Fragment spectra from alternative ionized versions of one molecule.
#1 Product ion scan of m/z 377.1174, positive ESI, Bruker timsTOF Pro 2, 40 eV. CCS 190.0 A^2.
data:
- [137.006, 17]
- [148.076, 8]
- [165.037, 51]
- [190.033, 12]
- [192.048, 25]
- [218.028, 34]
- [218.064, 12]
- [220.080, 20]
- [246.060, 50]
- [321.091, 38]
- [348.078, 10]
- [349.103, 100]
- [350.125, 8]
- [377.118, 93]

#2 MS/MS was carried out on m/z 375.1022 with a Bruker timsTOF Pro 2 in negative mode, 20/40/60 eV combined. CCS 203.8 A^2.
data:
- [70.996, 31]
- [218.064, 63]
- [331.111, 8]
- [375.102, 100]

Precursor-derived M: 376.1101 from 377.1174 as [M+H]+, 376.1095 from 375.1022 as [M-H]-.
{"formula": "C18H20N2O5S", "fragments": "from the [M-H]- precursor, 331.111 C17H19N2O3S-; 218.064 C12H12NOS-", "name": "4-[2-(4-ethoxyphenyl)-4-methyl-1,3-thiazole-5-carbonyl]morpholine-2-carboxylic acid", "smiles": "CCOc1ccc(-c2nc(C)c(C(=O)N3CCOC(C(=O)O)C3)s2)cc1"}
